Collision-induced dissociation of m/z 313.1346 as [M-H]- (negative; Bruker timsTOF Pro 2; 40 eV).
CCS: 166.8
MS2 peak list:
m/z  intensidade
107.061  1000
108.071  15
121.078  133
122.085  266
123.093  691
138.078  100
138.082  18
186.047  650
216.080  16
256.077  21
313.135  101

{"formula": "C13H22N4O3S", "smiles": "C(C(=O)NC1CC1)N(C)S(=O)(=O)c1cn[nH]c1C(C)(C)C"}
